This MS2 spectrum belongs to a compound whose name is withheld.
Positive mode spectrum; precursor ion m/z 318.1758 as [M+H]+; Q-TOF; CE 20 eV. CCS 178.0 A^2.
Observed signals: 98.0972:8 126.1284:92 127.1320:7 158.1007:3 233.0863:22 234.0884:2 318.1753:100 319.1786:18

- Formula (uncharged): C16H23N5S
- Rings/DBs: 8
- What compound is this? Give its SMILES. Cn1c(SCCCN2CCCCC2)nnc1-c1cccnc1
